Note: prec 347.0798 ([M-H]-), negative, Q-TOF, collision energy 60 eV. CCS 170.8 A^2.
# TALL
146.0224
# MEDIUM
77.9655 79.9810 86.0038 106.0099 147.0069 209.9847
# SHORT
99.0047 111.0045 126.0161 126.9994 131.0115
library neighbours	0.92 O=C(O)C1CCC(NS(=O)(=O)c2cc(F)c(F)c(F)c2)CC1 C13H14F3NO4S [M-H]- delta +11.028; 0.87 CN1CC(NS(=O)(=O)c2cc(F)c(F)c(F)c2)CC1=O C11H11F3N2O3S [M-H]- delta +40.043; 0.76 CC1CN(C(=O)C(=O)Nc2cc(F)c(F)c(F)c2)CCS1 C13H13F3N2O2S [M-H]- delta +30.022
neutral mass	348.0868
candidate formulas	C13H15F3N4O2S (+0.8 ppm), C16H20ClF2O2P (+3.8 ppm), C20H19Cl2F (+6.6 ppm); 108 CHNOPSFCl formulas within 10 ppm
formula	C13H15F3N4O2S
fragments	209.9847 C6H3F3NO2S-; 111.0045 C6HF2-; 79.9810 H2NO2S-; 77.9655 NO2S-
smiles	Cc1nnc(C(NS(=O)(=O)c2cc(F)c(F)c(F)c2)C(C)C)[nH]1
